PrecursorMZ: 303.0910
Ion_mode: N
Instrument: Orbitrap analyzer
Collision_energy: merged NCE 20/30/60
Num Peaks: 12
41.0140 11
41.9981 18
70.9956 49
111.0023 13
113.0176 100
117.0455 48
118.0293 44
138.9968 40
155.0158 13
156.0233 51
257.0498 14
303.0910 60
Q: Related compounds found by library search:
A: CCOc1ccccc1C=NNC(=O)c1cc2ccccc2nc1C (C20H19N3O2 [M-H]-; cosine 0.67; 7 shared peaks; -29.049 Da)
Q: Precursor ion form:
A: [M-H]-
Q: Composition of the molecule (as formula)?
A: C14H16N4O2S
Q: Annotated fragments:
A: 257.0498 C12H9N4OS-; 156.0233 C5H6N3OS-; 138.9968 C5H3N2OS-; 118.0293 C7H4NO-; 117.0455 C7H5N2-; 113.0176 C4H5N2S-; 111.0023 C4H3N2S-; 41.9981 CNO-
Q: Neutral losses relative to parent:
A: C2H6O (ethanol) to 257.0498
Q: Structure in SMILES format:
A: CCOc1ccccc1C=NNC(=O)c1sc(N)nc1C
